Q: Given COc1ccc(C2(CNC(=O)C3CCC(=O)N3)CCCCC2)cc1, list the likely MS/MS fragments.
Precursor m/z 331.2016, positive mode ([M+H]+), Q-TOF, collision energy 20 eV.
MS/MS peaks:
84.0447[11%] [C4H6NO+]
95.0861[8%] [C7H11+]
112.1125[7%] [C7H14N+]
121.0653[49%] [C8H9O+]
129.0664[62%] [C5H9N2O2+]
151.0875[3%] [C8H11N2O+]
203.1437[18%] [C14H19O+]
223.1446[100%] [C12H19N2O2+]
331.2026[70%] [C19H27N2O3+]
Collision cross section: 172.2
